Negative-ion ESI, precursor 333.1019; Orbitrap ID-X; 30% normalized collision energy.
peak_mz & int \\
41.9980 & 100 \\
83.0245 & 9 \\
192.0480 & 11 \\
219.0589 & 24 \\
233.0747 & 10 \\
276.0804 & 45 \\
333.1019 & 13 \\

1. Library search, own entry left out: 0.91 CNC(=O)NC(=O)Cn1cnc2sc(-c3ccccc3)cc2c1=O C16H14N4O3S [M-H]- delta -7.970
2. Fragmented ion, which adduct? [M-H]-
3. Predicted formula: C15H18N4O3S
4. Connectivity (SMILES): c12sc3ncn(CC(=O)NC(=O)NC)c(=O)c3c1CCCCC2
5. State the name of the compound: N-methyl-N'-[(4-oxo-6,7,8,9-tetrahydro-4H-cyclohepta[4,5]thieno[2,3-d]pyrimidin-3(5H)-yl)acetyl]urea
